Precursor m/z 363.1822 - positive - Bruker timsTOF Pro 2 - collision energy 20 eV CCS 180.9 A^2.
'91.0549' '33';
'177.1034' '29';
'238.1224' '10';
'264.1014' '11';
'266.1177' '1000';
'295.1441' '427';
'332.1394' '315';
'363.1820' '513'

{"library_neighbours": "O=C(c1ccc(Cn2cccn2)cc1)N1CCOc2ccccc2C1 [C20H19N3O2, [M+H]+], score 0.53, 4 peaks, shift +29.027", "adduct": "[M+H]+", "neutral_mass": "362.1743", "formula": "C21H22N4O2", "fragments": "332.1394 C20H18N3O2+; 295.1441 C18H19N2O2+; 266.1177 C17H16NO2+; 91.0549 C7H7+", "smiles": "CNC(=O)c1ccc(CN(C)C(=O)c2ccc(Cn3cccn3)cc2)cc1"}
